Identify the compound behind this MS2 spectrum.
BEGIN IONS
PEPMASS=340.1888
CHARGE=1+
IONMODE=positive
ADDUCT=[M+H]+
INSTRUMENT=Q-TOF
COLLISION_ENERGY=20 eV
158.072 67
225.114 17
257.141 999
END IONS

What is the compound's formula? C17H21N7O. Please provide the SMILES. COC1CC(c2nncn2C)N(Cc2cnn(-c3ccccc3)n2)C1.
